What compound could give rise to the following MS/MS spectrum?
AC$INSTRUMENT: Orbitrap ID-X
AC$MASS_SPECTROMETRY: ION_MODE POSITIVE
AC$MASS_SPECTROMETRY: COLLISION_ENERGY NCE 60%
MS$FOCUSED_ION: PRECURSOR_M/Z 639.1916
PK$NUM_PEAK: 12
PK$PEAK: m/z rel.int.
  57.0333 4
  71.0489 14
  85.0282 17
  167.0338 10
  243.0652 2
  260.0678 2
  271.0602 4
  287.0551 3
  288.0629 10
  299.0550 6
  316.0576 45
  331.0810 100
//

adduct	[M+H]+
neutral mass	638.1847
fragments	331.0810 C17H15O7+, 316.0576 C16H12O7+, 299.0550 C16H11O6+, 288.0629 C15H12O6+, 271.0602 C15H11O5+, 167.0338 C8H7O4+, 85.0282 C4H5O2+, 71.0489 C4H7O+
formula	C29H34O16
np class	Shikimates and Phenylpropanoids > Flavonoids > Flavonols
groups	phenol; alcohol; methoxy; glycoside; benzene ring
smiles	COc1cc(O)c2c(=O)c(OC3OC(COC4OC(C)C(O)C(O)C4O)C(O)C(O)C3O)c(-c3ccc(OC)c(O)c3)oc2c1
name	Ombuoside
